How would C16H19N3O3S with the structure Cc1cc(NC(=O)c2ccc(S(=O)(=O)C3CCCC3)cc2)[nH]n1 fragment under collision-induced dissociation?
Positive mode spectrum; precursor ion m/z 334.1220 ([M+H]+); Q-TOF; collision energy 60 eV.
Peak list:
76.031 : 81, 104.026 : 285, 115.042 : 56, 121.029 : 174, 142.053 : 60, 168.056 : 53, 183.080 : 999, 201.090 : 67
CCS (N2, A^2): 190.1
